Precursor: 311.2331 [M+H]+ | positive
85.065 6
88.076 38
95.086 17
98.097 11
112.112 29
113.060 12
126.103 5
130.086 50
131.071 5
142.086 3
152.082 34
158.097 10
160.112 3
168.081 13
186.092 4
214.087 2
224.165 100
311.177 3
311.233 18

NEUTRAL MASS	310.2256
FORMULA	C17H30N2O3
FRAGMENTS	224.165 C13H22NO2+, 130.086 C6H12NO2+, 112.112 C7H14N+, 95.086 C7H11+, 88.076 C4H10NO+
SMILES	C(NC(=O)C1CCCOC1)C1(N2CCOCC2)CCCCC1
INSTRUMENT	Orbitrap ID-X
COLLISION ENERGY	NCE 30
